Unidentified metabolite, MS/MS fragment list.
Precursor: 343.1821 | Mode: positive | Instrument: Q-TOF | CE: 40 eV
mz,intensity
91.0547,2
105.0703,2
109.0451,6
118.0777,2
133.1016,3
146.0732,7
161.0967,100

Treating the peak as [M+H]+ leaves a neutral of 343.1821 - 1.0073 = 342.1748 Da.
Elemental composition C20H23FN2O2 (+1.4 ppm, RDBE 10), picked from 46 formulas within 10 ppm.
Working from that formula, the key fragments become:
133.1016 C10H13+, loss of C10H11FN2O2
109.0451 C7H6F+, loss of C13H18N2O2; fluorobenzyl
For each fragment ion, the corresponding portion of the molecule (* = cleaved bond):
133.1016 *c1ccc(C(C)(C)C)cc1
109.0451 *Cc1ccc(F)cc1
Conclusion: 2-[(4-tert-butylphenyl)formamido]-N-[(4-fluorophenyl)methyl]acetamide, C20H23FN2O2, CC(C)(C)c1ccc(C(=O)NCC(=O)NCc2ccc(F)cc2)cc1.
